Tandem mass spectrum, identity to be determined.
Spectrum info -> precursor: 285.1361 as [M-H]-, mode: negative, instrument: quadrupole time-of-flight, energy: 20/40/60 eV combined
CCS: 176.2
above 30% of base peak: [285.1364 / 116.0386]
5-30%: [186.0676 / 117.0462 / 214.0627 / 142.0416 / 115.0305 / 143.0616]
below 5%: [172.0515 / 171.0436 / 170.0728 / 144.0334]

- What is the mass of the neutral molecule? 286.1430
- Formula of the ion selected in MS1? C15H17N4O2-
- Assign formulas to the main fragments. 186.0676 C10H8N3O-, 117.0462 C7H5N2-, 116.0386 C7H4N2-
- Proposed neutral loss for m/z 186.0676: C5H9NO
- Anyone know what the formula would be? C15H18N4O2
- Structure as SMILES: CC(NC(=O)c1ccc2cn[nH]c2c1)C(=O)N1CCCC1
- Exam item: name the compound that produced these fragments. N-[1-oxo-1-(pyrrolidin-1-yl)propan-2-yl]-1H-indazole-6-carboxamide
